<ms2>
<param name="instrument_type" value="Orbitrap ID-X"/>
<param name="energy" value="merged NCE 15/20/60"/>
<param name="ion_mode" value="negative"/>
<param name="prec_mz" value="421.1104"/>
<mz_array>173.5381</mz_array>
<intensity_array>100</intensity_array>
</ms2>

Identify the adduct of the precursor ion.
[M+Cl]-
Formulas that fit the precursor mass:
C19H22N4O3S (-0.7 ppm), C18H30Cl2F2S (-0.9 ppm), C14H23ClN8OS (+1.5 ppm), C12H19FN10O2S (+3.3 ppm), C9H23ClF4N8S (+4.9 ppm); 60 CHNOPSFCl formulas within 5 ppm
Elemental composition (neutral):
C19H22N4O3S
